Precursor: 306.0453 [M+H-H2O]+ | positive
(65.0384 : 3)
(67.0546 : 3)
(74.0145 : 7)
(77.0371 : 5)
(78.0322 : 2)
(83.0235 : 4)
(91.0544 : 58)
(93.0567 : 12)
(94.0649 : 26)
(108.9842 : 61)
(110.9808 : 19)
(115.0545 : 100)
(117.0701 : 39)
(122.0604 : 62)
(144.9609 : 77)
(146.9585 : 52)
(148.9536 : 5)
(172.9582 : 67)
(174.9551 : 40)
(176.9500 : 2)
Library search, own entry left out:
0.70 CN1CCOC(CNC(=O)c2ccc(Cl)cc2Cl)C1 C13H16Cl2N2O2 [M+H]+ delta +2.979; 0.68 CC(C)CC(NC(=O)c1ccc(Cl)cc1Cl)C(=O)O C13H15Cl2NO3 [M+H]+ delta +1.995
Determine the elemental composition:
C16H15Cl2NO2
Can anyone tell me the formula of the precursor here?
C16H14Cl2NO+
Assign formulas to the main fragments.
144.9609 C6H3Cl2+, 117.0701 C9H9+, 115.0545 C9H7+, 108.9842 C6H2Cl+, 91.0544 C7H7+, 77.0371 C6H5+, 74.0145 C6H2+
Resolved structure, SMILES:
O=C(NCC(O)Cc1ccccc1)c1c(Cl)cccc1Cl
Which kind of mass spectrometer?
Bruker timsTOF Pro 2
Which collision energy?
60 eV
Collision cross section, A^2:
163.5
